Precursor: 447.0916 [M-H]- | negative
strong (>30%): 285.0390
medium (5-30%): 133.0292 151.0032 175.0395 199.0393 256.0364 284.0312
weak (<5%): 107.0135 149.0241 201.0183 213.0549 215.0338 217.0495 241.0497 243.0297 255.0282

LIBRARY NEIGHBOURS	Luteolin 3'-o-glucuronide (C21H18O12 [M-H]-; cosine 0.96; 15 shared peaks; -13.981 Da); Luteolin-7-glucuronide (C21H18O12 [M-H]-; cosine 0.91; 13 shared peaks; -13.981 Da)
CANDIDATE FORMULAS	C21H22ClF4O2P (+1.5 ppm), C18H18ClFN8OS (-1.8 ppm), C21H20O11 (-3.8 ppm), C23H23ClFO4P (-4.0 ppm); 176 CHNOPSFCl formulas within 5 ppm
FORMULA	C21H20O11
FRAGMENTS	285.0390 C15H9O6-, 151.0032 C7H3O4-, 133.0292 C8H5O2-
DIAGNOSTIC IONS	151.0032 = flavonoid A-ring RDA ion (1,3A-)
CLASS	Flavonoids / Flavonoid glycosides
GROUPS	phenol; alcohol; glycoside; benzene ring
SMILES	O=c1cc(-c2ccc(OC3OC(CO)C(O)C(O)C3O)c(O)c2)oc2cc(O)cc(O)c12
NAME	luteolin-4'-o-glucoside
INSTRUMENT	Orbitrap ID-X
COLLISION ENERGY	NCE 60%
